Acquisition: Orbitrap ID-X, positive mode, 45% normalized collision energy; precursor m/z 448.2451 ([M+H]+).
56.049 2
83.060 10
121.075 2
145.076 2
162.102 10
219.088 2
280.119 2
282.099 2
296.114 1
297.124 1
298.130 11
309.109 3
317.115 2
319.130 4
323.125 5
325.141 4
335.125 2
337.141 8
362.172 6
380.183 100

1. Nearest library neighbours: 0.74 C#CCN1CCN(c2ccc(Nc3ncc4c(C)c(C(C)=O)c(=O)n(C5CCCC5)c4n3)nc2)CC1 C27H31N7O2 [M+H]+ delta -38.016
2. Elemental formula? C24H29N7O2
3. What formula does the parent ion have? C24H30N7O2+
4. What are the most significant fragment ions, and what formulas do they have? 380.183 C19H22N7O2+, 162.102 C9H12N3+, 83.060 C4H7N2+
5. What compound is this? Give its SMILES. CC(=O)c1c(C)c2cnc(Nc3ccc(N4CCNCC4)cn3)nc2n(C2CCCC2)c1=O
6. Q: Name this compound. Palbociclib
